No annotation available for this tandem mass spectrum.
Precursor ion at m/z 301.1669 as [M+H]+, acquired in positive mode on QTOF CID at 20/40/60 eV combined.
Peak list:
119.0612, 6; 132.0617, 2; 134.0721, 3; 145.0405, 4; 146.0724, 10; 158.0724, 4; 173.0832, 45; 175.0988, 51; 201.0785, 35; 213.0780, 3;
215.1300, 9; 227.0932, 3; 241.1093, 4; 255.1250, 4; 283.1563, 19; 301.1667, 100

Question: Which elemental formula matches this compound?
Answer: C16H20N4O2
Question: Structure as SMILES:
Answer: CCC1OCCC1C(=O)Nc1ccc(-c2ncn(C)n2)cc1
